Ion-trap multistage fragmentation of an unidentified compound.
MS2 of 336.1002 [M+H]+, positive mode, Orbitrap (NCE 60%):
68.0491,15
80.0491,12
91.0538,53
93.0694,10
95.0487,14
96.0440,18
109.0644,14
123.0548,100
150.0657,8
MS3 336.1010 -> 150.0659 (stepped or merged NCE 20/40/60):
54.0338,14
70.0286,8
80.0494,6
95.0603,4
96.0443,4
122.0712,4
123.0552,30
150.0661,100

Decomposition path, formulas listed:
C15H18N3O4S+ -(C8H10O3S)-> C7H8N3O+
{"formula": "C15H17N3O4S", "name": "6-(2-methoxy-5-methylbenzenesulfonyl)-3H,4H,5H,6H,7H,8H-pyrido[4,3-d]pyrimidin-4-one", "smiles": "COc1ccc(C)cc1S(=O)(=O)N1CCc2nc[nH]c(=O)c2C1"}
